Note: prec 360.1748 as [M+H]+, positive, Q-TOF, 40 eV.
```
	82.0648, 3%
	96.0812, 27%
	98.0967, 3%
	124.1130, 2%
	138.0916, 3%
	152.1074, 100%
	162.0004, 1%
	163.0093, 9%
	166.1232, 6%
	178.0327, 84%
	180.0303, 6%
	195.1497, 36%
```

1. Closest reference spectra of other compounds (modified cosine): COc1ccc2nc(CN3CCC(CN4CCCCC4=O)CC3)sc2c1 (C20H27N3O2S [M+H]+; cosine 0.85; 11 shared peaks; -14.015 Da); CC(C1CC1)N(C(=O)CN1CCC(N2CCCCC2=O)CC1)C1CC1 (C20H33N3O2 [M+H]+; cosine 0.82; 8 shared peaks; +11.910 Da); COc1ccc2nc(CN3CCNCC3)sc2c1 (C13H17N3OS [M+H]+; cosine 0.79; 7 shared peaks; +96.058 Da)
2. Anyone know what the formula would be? C19H25N3O2S
3. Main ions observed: 195.1497 C11H19N2O+; 178.0327 C9H8NOS+; 152.1074 C9H14NO+
4. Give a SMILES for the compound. COc1ccc2nc(CN3CCC(N4CCCCC4=O)CC3)sc2c1
